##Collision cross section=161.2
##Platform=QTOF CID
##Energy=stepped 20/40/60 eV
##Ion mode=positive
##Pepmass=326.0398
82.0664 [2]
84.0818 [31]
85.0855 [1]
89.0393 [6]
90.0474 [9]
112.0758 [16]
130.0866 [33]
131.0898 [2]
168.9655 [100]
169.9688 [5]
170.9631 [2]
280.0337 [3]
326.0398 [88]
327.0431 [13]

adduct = [M+H]+
formula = C14H16BrNO3
groups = carboxylic acid; amide; benzene ring; pyrrolidine; aryl bromide
smiles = CC1(C(=O)O)CCN(C(=O)Cc2ccccc2Br)C1
